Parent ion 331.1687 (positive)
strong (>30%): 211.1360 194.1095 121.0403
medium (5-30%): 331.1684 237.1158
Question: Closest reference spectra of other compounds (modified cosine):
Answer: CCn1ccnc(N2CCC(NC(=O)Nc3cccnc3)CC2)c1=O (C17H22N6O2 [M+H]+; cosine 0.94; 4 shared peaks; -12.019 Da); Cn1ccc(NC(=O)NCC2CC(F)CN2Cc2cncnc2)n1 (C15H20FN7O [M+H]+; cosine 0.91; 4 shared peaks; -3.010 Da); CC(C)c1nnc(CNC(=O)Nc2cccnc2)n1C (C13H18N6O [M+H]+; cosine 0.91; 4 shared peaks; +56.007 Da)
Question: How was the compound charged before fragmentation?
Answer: [M+H]+
Question: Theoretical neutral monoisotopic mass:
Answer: 330.1604
Question: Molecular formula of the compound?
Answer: C16H19FN6O
Question: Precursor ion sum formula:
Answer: C16H20FN6O+
Question: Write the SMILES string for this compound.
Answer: O=C(NCC1CC(F)CN1Cc1ncccn1)Nc1cccnc1
Question: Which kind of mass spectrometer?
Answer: Bruker timsTOF Pro 2
Question: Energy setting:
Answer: 20 eV
Question: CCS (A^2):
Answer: 176.8
